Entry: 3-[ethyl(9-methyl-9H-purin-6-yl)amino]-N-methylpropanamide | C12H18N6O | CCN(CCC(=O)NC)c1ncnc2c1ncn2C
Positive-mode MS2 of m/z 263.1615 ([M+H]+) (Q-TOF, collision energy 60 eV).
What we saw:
DOMINANT (>30%) | 162.0778 133.0511
INTERMEDIATE (5-30%) | 150.0783 135.0670 123.0670 108.0557 106.0403 86.0600 81.0447 79.0292
MINOR (<5%) | 174.0768 149.0840 149.0695 148.0622 122.0583 92.0248
